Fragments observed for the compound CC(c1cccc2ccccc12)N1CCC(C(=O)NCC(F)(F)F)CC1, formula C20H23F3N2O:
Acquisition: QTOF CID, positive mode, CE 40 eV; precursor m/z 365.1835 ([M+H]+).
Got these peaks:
over 30% at m/z 155.0863.
5 to 30% at m/z 112.0763, 153.0701.
up to 5% at m/z 154.0776, 211.1063.
